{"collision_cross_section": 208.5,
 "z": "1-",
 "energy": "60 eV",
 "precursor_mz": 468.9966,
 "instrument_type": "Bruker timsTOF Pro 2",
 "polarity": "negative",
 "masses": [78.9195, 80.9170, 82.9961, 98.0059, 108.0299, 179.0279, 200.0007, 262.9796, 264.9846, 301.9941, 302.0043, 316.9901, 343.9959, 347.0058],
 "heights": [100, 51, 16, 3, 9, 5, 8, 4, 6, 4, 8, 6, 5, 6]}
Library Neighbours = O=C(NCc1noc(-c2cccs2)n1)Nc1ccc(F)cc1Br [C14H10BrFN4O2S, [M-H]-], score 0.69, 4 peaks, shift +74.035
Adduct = [M-H]-
Formula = C20H15BrN4O3S
Fragments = 316.9901 C14H10BrN2O2-, 82.9961 C4H3S-, 78.9195 Br-
Rdbe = 15
Smiles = O=C(CCc1nnc(-c2ccsc2)o1)Nc1ccc(Oc2cccc(Br)c2)nc1
